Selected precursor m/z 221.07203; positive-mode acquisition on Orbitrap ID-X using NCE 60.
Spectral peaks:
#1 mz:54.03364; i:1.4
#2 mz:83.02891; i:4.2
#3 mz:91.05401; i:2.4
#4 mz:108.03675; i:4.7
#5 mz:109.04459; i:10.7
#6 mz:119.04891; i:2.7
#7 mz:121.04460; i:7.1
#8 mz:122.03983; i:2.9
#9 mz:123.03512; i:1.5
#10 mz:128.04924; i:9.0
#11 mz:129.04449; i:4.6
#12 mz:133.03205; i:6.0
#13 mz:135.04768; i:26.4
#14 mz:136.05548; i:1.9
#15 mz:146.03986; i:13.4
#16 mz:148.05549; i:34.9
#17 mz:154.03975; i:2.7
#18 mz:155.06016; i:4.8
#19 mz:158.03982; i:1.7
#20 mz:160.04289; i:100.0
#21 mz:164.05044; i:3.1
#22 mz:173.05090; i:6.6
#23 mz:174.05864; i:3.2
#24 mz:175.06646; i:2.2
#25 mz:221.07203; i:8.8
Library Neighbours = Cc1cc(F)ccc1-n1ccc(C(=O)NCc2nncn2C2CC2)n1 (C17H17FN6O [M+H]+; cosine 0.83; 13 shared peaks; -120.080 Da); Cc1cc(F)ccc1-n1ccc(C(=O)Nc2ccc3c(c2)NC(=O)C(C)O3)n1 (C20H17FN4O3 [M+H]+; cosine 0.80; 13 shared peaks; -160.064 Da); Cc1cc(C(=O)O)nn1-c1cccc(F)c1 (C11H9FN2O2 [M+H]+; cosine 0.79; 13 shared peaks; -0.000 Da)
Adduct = [M+H]+
Formula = C11H9FN2O2
Diagnostic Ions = 109.04459 = fluorobenzyl
Smiles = c1(C(=O)O)ccn(-c2ccc(F)cc2C)n1
